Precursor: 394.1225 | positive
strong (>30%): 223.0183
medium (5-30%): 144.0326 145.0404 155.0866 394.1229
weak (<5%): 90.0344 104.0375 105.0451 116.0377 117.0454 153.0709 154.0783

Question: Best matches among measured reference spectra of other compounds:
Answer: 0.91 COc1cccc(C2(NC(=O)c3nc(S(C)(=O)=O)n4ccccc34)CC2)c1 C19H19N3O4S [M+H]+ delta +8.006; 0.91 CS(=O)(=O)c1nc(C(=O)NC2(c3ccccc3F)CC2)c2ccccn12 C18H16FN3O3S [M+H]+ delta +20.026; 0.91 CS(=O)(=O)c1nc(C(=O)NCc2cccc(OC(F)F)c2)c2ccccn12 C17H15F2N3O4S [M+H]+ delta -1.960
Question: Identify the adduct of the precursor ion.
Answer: [M+H]+
Question: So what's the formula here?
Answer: C21H19N3O3S
Question: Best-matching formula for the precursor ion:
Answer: C21H20N3O3S+
Question: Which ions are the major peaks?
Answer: 155.0866 C12H11+; 145.0404 C8H5N2O+; 144.0326 C8H4N2O+
Question: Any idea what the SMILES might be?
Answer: CS(=O)(=O)c1nc(C(=O)NCCc2cccc3ccccc23)c2ccccn12
Question: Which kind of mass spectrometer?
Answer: Bruker timsTOF Pro 2
Question: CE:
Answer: stepped 20/40/60 eV
Question: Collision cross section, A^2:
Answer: 188.7
